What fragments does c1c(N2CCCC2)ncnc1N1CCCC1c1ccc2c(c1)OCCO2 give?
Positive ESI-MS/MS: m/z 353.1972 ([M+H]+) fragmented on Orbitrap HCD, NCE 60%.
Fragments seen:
69.0697	8
91.0540	10	C7H7+
105.0696	13	C8H9+
115.0539	13	C9H7+
117.0696	57	C9H9+
118.0410	9
121.0758	8
133.0644	21	C9H9O+
145.0645	29	C10H9O+
146.0723	10
149.0594	19	C9H9O2+
149.0818	20	C7H9N4+
149.0946	25	C8H11N3+
150.0896	23	C7H10N4+
165.1132	23	C8H13N4+
174.0673	56
177.1133	47	C9H13N4+
178.1210	23	C9H14N4+
189.0907	100	C12H13O2+
217.1446	50	C12H17N4+
